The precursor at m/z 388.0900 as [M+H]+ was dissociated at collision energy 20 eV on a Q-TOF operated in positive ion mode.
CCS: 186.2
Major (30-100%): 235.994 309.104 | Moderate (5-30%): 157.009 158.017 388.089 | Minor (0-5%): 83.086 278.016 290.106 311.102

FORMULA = C16H19ClFN3O3S
GROUPS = aniline nitrogen, sulfonamide, benzene ring, aryl fluoride, aryl chloride
SMILES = Fc1cc(Cl)ccc1N(Cc1noc(C2CCCCC2)n1)S(C)(=O)=O
